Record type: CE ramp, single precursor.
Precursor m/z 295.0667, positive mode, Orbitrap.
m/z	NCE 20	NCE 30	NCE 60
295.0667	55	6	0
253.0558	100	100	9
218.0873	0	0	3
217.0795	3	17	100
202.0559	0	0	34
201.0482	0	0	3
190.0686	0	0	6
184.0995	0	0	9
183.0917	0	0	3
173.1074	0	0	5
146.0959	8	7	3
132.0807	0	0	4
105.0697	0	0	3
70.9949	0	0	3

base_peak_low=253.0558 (C12H14ClN2S+); base_peak_high=217.0795 (C12H13N2S+)
Which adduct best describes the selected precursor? [M+H]+. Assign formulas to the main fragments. 253.0558 C12H14ClN2S+; 217.0795 C12H13N2S+; 202.0559 C11H10N2S+. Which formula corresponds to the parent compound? C14H15ClN2OS. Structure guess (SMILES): CC(=O)N(c1ccc(C)c(C)c1)c1nc(CCl)cs1. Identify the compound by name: N-[4-(chloromethyl)-1,3-thiazol-2-yl]-N-(3,4-dimethylphenyl)acetamide.
